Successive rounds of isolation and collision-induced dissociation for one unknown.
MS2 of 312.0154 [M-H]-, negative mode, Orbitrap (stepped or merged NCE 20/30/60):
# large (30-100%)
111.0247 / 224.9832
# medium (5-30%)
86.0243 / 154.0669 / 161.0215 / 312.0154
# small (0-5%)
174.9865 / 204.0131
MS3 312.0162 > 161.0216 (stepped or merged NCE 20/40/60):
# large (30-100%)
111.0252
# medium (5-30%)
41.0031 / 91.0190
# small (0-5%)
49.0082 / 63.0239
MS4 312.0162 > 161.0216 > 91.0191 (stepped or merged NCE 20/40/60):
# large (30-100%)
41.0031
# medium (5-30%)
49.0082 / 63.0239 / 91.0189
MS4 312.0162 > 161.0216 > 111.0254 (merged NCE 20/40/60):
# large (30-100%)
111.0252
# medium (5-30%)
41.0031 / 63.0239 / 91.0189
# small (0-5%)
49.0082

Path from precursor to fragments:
C10H9F3NO5S- -(C3H5NO4S)-> C7H4F3O- -(CHF3)-> C6H3O-
C10H9F3NO5S- -(C3H5NO4S)-> C7H4F3O- -(CF2)-> C6H4FO-
1. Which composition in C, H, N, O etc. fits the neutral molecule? C10H10F3NO5S
2. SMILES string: CN(CC(=O)O)S(=O)(=O)c1cc(F)ccc1OC(F)F
